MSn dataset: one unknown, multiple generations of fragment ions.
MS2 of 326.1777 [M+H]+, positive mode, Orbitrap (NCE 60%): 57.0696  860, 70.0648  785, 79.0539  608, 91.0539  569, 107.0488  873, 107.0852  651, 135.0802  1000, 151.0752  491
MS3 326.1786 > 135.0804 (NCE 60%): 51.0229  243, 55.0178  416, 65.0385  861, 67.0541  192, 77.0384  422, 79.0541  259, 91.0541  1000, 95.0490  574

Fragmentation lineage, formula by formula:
C17H28NO3S+ -(C8H17NO2S)-> C9H11O+
Formula	C17H27NO3S
Smiles	CCCCOc1ccc(S(=O)(=O)N2CCCC2)cc1C(C)C
Name	butyl 2-isopropyl-4-(1-pyrrolidinylsulfonyl)phenyl ether
